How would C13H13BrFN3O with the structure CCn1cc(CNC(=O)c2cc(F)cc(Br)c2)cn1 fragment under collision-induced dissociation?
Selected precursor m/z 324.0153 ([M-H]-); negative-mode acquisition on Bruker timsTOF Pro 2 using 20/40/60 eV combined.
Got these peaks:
mass <- c(78.919, 324.016, 172.941, 150.067)
ab <- c(100, 38, 16, 11)
label <- c("Br-", "C13H12BrFN3O-", "C6H3BrF-", "C7H8N3O-")
CCS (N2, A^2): 169.4
